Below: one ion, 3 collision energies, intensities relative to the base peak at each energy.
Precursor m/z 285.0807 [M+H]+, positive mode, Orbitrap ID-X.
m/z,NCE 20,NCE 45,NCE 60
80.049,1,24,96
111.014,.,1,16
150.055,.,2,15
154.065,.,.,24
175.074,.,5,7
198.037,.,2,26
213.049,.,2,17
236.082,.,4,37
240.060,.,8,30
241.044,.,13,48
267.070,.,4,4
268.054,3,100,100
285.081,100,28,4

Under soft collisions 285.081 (C14H13N4OS+) leads; under hard collisions 268.054 (C14H10N3OS+) leads.
1. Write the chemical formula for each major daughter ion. 268.054 C14H10N3OS+, 240.060 C13H10N3S+, 111.014 C5H5NS+, 80.049 C5H6N+
2. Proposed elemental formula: C14H12N4OS
3. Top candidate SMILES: Cc1ccc2[nH]c(N)nc(=O)c2c1Sc1ccncc1
4. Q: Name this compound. Nolatrexed
